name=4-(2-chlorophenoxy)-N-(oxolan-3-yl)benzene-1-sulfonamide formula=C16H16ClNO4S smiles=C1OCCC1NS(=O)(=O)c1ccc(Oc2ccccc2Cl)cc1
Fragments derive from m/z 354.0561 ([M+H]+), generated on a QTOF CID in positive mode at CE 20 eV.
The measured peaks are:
high [> 30 %]: 266.988
mid [5–30 %]: 203.026	219.021	231.032
low [≤ 5 %]: 70.066	168.057	175.031
